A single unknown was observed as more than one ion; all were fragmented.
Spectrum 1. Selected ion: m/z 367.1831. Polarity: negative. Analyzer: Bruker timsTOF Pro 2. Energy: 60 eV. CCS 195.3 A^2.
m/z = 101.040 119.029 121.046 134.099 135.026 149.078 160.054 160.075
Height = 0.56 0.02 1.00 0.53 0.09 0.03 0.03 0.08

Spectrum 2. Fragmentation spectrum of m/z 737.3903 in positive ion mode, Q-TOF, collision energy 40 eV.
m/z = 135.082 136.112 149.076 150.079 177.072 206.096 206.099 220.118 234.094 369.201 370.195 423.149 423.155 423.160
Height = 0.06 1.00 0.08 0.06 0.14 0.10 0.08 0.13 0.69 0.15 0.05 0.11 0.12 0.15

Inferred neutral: 368.1904 from 367.1831 as [M-H]-, 368.1915 from 737.3903 as [2M+H]+
Write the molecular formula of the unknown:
C22H25FN2O2
For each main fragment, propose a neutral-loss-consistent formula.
from the [2M+H]+ precursor, 149.076 C10H10F+; 136.112 C9H14N+
Candidate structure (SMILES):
Cc1cc(C)c(NC(=O)CNC(=O)C2(c3cccc(F)c3)CCC2)c(C)c1
Which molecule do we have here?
2-{[1-(3-fluorophenyl)cyclobutyl]formamido}-N-(2,4,6-trimethylphenyl)acetamide
